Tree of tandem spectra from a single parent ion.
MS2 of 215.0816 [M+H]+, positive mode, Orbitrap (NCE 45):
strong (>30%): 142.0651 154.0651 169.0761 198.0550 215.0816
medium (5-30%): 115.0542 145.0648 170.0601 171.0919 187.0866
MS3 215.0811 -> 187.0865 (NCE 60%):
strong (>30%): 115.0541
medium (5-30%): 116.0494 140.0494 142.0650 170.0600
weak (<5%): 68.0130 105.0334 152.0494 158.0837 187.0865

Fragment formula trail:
C12H11N2O2+ -(CO)-> C11H11N2O+
Molecular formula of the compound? C12H10N2O2
Write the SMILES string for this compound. Nc1ncc(C(=O)O)cc1-c1ccccc1
